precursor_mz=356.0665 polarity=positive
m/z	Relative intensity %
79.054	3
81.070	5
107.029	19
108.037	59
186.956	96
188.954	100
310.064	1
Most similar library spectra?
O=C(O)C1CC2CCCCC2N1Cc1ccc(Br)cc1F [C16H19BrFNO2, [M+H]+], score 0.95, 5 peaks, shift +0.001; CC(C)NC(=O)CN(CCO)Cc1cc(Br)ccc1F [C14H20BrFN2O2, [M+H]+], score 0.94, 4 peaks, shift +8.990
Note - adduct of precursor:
[M+H]+
Suggest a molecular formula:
C16H19BrFNO2
What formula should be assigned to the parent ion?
C16H20BrFNO2+
Substance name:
1-[(5-bromo-2-fluorophenyl)methyl]-octahydro-1H-indole-2-carboxylic acid
Structure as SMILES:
O=C(O)C1CC2CCCCC2N1Cc1cc(Br)ccc1F
Which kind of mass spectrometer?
Bruker timsTOF Pro 2
Energy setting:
60 eV
Collision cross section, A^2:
168.1
